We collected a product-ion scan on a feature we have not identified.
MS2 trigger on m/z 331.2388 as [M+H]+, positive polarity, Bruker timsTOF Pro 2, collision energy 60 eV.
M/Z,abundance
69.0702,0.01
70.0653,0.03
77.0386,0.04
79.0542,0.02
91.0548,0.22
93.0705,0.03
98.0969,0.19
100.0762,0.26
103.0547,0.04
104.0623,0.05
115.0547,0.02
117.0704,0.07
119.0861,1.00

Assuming [M+H]+, what neutral mass results? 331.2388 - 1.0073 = 330.2315 Da.
We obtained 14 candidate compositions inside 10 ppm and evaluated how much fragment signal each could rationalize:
C13H30N8S +0.3 ppm, 80%
C20H30N2O2 +2.4 ppm, 100%
C13H27FN8O +7.1 ppm, 93%
C15H28F2N6 -8.6 ppm, 80%
The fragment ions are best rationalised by C20H30N2O2 (delta +2.4 ppm, RDBE 7).
Annotated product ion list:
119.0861 C9H11+, loss of C11H20N2O2
117.0704 C9H9+, loss of C11H22N2O2
100.0762 C5H10NO+, loss of C15H21NO; methylene-morpholinium
98.0969 C6H12N+, loss of C14H19NO2
91.0548 C7H7+, loss of C13H24N2O2; benzyl/tropylium
Structural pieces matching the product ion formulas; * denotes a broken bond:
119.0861 *Cc1cc(C)ccc1C
117.0704 *Cc1cc(C)ccc1C
100.0762 *CN1CCOCC1
98.0969 *CC1CCCN(*)C1
Verdict: O=C(Cc1cc(C)ccc1C)N1CCCC(CN2CCOCC2)C1 (formula C20H30N2O2).
